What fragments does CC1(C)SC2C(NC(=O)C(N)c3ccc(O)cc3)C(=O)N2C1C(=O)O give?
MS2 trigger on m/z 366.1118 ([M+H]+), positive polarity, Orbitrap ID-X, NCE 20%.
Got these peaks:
strong (>30%): 114.001 160.043
medium (5-30%): 70.065 113.035 207.077 208.043 211.072
weak (<5%): 114.037 180.048 190.050 234.023 349.086
